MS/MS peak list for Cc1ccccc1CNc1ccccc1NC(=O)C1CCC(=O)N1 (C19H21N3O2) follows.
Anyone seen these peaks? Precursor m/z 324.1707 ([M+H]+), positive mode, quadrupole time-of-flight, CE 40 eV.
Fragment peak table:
105.071: I = 1.00 C8H9+; 79.054: I = 0.06 C6H7+; 77.039: I = 0.06 C6H5+; 103.055: I = 0.04 C8H7+; 213.139: I = 0.04 C14H17N2+
CCS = 177.2
